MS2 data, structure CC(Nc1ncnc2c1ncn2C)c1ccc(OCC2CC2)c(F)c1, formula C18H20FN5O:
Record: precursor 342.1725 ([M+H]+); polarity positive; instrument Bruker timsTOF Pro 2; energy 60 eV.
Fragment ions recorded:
Large (> 30 %): 91.055; 109.045; 121.051; 133.051; 139.056; 148.063; 150.078
Medium (5–30 %): 111.061
